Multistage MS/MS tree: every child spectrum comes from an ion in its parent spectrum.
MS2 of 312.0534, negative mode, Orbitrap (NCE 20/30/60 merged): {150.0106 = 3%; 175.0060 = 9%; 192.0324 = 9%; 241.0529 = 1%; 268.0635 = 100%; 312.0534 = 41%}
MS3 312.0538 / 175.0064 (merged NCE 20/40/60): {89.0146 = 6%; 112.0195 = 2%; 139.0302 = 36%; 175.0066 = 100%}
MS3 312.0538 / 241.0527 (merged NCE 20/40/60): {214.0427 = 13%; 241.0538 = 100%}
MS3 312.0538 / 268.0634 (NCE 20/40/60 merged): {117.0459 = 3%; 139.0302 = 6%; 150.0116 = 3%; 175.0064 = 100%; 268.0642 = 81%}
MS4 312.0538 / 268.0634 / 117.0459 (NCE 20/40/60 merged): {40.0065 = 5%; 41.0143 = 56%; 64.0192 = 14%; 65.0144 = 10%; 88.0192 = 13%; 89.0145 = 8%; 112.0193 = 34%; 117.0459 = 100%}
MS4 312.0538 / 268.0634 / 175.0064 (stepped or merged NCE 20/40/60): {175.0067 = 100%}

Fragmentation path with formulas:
C16H11ClN3O2-, minus C7H7NO2 gives C9H4ClN2-
C16H11ClN3O2-, minus CO2 gives C15H11ClN3-, minus C6H7N gives C9H4ClN2-
Which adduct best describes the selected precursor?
[M-H]-
Candidate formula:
C16H12ClN3O2
Translate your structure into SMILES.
Nc1c(-c2ccc(Cl)cc2)cnn1-c1ccc(C(=O)O)cc1
What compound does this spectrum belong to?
4-[5-amino-4-(4-chlorophenyl)-1H-pyrazol-1-yl]benzoic acid
